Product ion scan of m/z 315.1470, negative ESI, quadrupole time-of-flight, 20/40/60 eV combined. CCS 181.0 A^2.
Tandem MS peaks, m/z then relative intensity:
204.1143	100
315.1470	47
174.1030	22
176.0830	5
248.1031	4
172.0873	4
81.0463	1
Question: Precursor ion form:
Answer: [M-H]-
Question: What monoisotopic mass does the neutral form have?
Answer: 316.1535
Question: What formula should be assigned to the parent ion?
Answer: C16H19N4O3-
Question: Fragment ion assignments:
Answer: 176.0830 C9H10N3O-; 174.1030 C10H12N3-; 172.0873 C10H10N3-
Question: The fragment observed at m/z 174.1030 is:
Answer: C10H12N3-
Question: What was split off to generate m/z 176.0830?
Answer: C7H9NO2
Question: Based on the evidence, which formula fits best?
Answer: C16H20N4O3
Question: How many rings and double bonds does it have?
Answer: 9
Question: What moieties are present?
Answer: amide, pyrazole
Question: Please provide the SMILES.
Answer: Cn1nccc1C1OCCC1CNC(=O)c1cc(C2CC2)no1
Question: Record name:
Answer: 3-cyclopropyl-N-{[(2R,3S)-2-(1-methyl-1H-pyrazol-5-yl)oxolan-3-yl]methyl}-1,2-oxazole-5-carboxamide
